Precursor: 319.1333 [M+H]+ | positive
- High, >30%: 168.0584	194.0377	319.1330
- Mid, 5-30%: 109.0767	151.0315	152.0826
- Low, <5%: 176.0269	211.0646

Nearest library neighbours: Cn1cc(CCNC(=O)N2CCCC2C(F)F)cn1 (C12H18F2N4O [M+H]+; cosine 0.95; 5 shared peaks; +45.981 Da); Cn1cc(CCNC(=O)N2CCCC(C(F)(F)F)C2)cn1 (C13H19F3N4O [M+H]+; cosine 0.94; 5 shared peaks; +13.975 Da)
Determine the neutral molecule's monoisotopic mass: 318.1247
Which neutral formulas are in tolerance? C10H23FN2O6S (-0.2 ppm), C16H19ClN4O (+4.0 ppm), C9H22N2O10 (-4.5 ppm), C14H15FN6O2 (+6.2 ppm); 54 CHNOPSFCl formulas within 10 ppm
Neutral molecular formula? C16H19ClN4O
Compound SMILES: Cn1nccc1CCNC(=O)N1CCc2cc(Cl)ccc2C1
Which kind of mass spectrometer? Bruker timsTOF Pro 2
Energy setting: 20 eV
CCS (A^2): 170.3
